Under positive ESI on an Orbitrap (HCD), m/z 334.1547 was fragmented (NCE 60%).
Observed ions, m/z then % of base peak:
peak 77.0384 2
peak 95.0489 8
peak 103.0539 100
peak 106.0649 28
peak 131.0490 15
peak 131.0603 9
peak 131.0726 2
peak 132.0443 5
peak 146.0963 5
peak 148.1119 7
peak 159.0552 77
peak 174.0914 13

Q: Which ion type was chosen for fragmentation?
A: [M+H]+
Q: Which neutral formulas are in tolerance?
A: C10H17F2N9O2 (+0.3 ppm), C20H19N3O2 (-0.9 ppm), C12H23N5O4S (+1.0 ppm), C13H16FN9O (+3.7 ppm), C14H25Cl2N5 (-3.8 ppm); 22 CHNOPSFCl formulas within 5 ppm
Q: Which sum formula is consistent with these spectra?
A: C20H19N3O2
Q: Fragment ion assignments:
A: 174.0914 C11H12NO+; 159.0552 C9H7N2O+; 131.0490 C9H7O+; 106.0649 C7H8N+; 103.0539 C8H7+
Q: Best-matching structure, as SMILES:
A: CC1Cc2ccccc2N(C(=O)Cc2n[nH]c(=O)c3ccccc23)C1
